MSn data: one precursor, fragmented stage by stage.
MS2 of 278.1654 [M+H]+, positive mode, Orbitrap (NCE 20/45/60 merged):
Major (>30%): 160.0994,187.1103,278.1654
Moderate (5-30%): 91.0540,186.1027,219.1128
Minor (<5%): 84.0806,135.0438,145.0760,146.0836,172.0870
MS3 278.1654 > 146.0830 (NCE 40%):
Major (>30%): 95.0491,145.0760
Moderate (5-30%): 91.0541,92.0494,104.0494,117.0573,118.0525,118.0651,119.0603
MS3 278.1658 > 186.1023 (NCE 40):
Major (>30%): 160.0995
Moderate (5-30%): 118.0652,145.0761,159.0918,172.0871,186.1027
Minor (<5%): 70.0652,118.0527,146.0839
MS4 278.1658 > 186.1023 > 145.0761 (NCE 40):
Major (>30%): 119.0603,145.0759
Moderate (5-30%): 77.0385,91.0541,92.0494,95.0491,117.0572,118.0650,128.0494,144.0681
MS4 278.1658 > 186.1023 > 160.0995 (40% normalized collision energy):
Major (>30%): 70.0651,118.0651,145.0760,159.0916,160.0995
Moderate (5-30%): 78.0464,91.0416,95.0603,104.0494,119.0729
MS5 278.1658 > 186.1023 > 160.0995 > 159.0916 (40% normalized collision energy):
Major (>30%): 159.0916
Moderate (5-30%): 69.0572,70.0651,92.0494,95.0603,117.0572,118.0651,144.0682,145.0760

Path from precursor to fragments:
C18H20N3+ -(C7H8)-> C11H12N3+ -(C2H3N)-> C9H9N2+
C18H20N3+ -(C7H8)-> C11H12N3+ -(CN)-> C10H12N2+ -(H)-> C10H11N2+
1. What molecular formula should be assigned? C18H19N3
2. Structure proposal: c1(CNc2cccc(-c3nc(C)c(C)[nH]3)c2)ccccc1
